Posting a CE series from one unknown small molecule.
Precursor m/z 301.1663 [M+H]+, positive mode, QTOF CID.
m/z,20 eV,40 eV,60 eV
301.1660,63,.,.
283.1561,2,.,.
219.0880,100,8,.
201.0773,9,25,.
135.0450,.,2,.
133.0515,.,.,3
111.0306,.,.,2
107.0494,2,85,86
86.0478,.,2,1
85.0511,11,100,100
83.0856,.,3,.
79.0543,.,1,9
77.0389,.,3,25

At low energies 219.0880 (C10H11N4O2+) dominates the spectrum; 85.0511 (C2H5N4+) does so at high energies.
Write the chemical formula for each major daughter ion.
219.0880 C10H11N4O2+, 201.0773 C10H9N4O+, 107.0494 C7H7O+, 85.0511 C2H5N4+, 77.0389 C6H5+
Formula:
C16H20N4O2
SMILES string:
O=C(Cc1cccc(O)c1)Nc1ncn(C2CCCCC2)n1
What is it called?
N-(1-cyclohexyl-1H-1,2,4-triazol-3-yl)-2-(3-hydroxyphenyl)acetamide
